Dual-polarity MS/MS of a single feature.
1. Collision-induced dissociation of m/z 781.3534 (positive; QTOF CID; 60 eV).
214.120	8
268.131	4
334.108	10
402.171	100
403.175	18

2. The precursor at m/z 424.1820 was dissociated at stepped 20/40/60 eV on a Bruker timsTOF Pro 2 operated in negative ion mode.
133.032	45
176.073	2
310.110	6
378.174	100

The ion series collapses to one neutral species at 379.1821 from 781.3534 as [2M+Na]+; 379.1838 from 424.1820 as [M+HCOO]-.
Proposed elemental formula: C20H29NO4S
Major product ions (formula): from the [2M+Na]+ precursor, 402.171 C20H29NNaO4S+; 334.108 C15H21NNaO4S+; 268.131 C15H19NNaO2+; 214.120 C12H17NNaO+
Which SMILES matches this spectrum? O=C(CCS(=O)(=O)C1CCCC1)NCc1ccccc1OC1CCCC1
